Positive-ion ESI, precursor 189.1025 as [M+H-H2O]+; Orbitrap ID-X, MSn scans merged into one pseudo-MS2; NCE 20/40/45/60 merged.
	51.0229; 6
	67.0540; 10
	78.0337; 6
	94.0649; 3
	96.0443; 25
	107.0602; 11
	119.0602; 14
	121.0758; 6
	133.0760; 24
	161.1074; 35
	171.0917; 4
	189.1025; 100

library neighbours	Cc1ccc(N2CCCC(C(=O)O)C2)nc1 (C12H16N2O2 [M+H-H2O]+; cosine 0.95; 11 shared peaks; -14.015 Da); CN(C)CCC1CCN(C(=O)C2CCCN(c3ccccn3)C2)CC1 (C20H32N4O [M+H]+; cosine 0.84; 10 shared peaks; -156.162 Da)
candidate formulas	C11H14N2O2 (+1.3 ppm), C8H15FN2O3 (-4.3 ppm)
formula	C11H14N2O2
fragments	161.1074 C10H13N2+, 133.0760 C8H9N2+, 96.0443 C5H6NO+
neutral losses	CO (carbon monoxide) to 161.1074
smiles	C1CCN(c2ccccn2)CC1C(=O)O
